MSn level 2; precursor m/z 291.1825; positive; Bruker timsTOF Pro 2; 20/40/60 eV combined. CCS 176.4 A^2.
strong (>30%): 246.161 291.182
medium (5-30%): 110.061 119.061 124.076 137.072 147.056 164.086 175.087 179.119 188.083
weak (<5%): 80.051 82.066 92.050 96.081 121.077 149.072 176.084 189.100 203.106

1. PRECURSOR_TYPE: [M+H]+
2. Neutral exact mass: 290.1743
3. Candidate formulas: C13H27N2O3P (-2.4 ppm), C15H22N4O2 (+3.3 ppm), C12H26N4O2S (-8.4 ppm); 12 CHNOPSFCl formulas within 10 ppm
4. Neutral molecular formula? C15H22N4O2
5. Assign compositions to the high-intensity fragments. 246.161 C14H20N3O+, 147.056 C8H7N2O+, 137.072 C7H9N2O+, 119.061 C7H7N2+, 110.061 C6H8NO+
6. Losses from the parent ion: CH3NO (formamide (or NH3 + CO)) to 246.161
7. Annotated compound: 2-[(2-cyclopropylpyrimidin-5-yl)formamido]-2-ethyl-3-methylbutanamide
8. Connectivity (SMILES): CCC(NC(=O)c1cnc(C2CC2)nc1)(C(N)=O)C(C)C
